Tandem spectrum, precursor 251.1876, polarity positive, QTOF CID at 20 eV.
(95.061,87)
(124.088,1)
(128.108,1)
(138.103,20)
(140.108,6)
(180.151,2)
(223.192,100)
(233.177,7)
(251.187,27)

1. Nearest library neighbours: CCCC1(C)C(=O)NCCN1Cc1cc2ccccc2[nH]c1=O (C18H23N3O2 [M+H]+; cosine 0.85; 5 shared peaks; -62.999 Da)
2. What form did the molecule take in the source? [M+H]+
3. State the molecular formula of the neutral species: C13H22N4O
4. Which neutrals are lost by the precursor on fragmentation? H2O (water) to 233.177; CO (carbon monoxide) to 223.192
5. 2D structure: CCCC1(C)C(=O)NCCN1Cc1ccn(C)n1
